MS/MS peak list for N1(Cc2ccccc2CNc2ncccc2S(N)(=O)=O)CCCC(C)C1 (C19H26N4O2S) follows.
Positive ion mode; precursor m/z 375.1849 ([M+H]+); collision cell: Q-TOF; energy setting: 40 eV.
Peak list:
98.0971 (28) [C6H12N+] 105.0702 (655) [C8H9+] 167.0733 (24) [C12H9N+] 168.0812 (114) [C12H10N+] 194.0843 (285) [C13H10N2+] 195.0921 (999) [C13H11N2+] 202.1596 (485) [C14H20N+] 213.0486 (46) [C12H9N2S+] 241.0437 (51) [C13H9N2OS+] 259.0541 (297) [C13H11N2O2S+] 276.0816 (127) [C13H14N3O2S+]
CCS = 180.4
